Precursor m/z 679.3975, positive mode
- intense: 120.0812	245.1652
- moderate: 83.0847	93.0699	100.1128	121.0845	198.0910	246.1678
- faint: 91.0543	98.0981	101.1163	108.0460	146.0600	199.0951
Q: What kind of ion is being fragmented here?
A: [2M+H]+
Q: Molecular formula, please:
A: C20H25N3O2
Q: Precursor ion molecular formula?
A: C40H51N6O4+
Q: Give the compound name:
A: 3-(cyclopentylmethyl)-1-({4-[(2-oxo-1,2-dihydropyridin-1-yl)methyl]phenyl}methyl)urea
Q: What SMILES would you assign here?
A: O=C(NCc1ccc(Cn2ccccc2=O)cc1)NCC1CCCC1
Q: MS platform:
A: Bruker timsTOF Pro 2
Q: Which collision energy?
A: 60 eV
Q: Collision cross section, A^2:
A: 254.9
